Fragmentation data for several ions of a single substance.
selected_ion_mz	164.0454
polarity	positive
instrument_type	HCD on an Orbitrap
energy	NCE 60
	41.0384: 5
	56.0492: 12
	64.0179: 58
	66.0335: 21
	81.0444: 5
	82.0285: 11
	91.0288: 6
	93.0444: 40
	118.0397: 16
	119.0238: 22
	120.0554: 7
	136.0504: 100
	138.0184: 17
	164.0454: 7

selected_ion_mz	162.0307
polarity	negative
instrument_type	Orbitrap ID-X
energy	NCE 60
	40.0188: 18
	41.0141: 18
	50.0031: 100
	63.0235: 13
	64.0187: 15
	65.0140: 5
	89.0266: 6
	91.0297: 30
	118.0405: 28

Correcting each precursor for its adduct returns 163.0381 from 164.0454 as [M+H]+, 163.0380 from 162.0307 as [M-H]-.
- Empirical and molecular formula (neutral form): C7H5N3O2
- Assign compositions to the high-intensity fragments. from the [M+H]+ precursor, 136.0504 C6H6N3O+; 120.0554 C6H6N3+; 118.0397 C6H4N3+
- Top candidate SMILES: O=C(O)c1ccc2nncn2c1
